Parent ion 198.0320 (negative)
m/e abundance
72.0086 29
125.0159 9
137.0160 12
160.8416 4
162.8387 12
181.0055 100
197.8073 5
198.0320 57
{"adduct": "[M-H]-", "candidate_formulas": "C7H6FN3O3 (-0.2 ppm), C4H11Cl2N5 (+0.6 ppm), C9H10ClNO2 (-3.7 ppm); 5 CHNOPSFCl formulas within 5 ppm", "formula": "C9H10ClNO2", "fragments": "181.0055 C9H6ClO2-; 137.0160 C8H6Cl-; 125.0159 C7H6Cl-; 72.0086 C2H2NO2-", "rdbe": "5", "class": "Carboxylic acids and derivatives / Amino acids, peptides, and analogues", "smiles": "NC(Cc1ccc(Cl)cc1)C(=O)O", "name": "Fenclonine", "instrument": "Orbitrap ID-X, MSn scans merged into one pseudo-MS2", "collision_energy": "stepped or merged NCE 20/30/40/60"}
